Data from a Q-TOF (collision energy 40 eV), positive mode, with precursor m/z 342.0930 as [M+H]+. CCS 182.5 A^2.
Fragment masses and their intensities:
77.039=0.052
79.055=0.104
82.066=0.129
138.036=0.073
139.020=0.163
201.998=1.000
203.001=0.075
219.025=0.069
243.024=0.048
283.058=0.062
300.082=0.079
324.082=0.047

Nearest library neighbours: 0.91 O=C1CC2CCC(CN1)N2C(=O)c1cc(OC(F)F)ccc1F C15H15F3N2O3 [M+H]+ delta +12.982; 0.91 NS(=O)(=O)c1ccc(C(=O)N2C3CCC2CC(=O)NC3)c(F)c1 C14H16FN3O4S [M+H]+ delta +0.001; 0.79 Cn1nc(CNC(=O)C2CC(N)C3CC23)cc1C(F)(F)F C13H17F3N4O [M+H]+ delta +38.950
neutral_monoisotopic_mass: 341.0846
Identify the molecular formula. C14H16FN3O4S
Which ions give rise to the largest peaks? 300.082 C12H15FN3O3S+; 219.025 C7H8FN2O3S+; 201.998 C7H5FNO3S+; 138.036 C7H5FNO+; 82.066 C5H8N+
Name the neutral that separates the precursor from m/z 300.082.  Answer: C2H2O
Double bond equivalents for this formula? 8
Structure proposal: C12CCC(CNC(=O)C1)N2C(=O)c1ccc(S(N)(=O)=O)c(F)c1
